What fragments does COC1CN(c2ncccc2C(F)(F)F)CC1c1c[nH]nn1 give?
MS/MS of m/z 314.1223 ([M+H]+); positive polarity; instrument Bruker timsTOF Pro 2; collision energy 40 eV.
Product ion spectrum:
M/Z,INTENSITY
214.078,100
167.042,78
92.050,70
80.050,70
187.067,55
225.064,46
194.071,42
213.064,41
187.049,41
82.065,35
128.031,33
146.022,33
188.063,32
219.074,31
108.068,31
193.058,30
205.058,24
97.052,22
186.058,21
217.058,21
Ion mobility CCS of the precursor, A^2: 160.4
